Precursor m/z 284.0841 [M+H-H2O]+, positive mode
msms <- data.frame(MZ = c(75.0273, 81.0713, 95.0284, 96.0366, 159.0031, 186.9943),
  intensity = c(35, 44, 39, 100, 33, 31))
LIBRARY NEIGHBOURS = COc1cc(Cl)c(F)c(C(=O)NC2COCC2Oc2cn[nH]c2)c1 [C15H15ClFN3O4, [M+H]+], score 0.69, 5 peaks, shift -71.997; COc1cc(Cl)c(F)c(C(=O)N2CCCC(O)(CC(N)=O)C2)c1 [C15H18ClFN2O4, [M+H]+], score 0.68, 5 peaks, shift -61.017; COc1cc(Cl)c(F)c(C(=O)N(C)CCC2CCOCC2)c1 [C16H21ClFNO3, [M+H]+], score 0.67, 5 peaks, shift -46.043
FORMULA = C14H17ClFNO3
PRECURSOR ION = C14H16ClFNO2+
FRAGMENTS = 96.0366 C6H5F+, 95.0284 C6H4F+, 81.0713 C6H9+
RDBE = 6
SMILES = COc1cc(Cl)c(F)c(C(=O)NCC2CCCC2O)c1
INSTRUMENT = Bruker timsTOF Pro 2
COLLISION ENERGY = 60 eV
CCS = 162.2
